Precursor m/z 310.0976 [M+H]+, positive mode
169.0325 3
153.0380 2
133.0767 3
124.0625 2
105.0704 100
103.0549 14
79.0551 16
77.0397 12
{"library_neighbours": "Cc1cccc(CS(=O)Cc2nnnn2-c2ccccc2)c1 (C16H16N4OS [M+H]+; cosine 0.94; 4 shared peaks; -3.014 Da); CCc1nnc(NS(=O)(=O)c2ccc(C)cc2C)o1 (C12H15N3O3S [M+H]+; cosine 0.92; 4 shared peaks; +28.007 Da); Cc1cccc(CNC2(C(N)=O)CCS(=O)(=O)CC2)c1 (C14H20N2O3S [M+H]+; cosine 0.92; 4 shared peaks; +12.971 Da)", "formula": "C12H15N5O3S", "groups": "amide, sulfonamide, benzene ring", "smiles": "O=C(NC)c1nn[nH]c1NS(=O)(=O)c1ccc(C)c(C)c1", "instrument": "Bruker timsTOF Pro 2", "collision_energy": "40 eV", "ccs": "167.1"}
